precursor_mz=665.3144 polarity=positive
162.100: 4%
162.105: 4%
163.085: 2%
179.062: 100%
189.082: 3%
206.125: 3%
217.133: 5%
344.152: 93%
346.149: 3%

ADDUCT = [2M+Na]+
FORMULA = C15H23N5OS
PRECURSOR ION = C30H46N10NaO2S2+
FRAGMENTS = 344.152 C15H23N5NaOS+, 179.062 C7H12N2NaS+, 162.100 C7H13N3Na+
GROUPS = urea, pyrazole, thiazole
SMILES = CCn1nc(C)c(NC(=O)NCCc2nc(C)c(C)s2)c1C
INSTRUMENT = Bruker timsTOF Pro 2
COLLISION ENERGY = 60 eV
CCS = 265.8
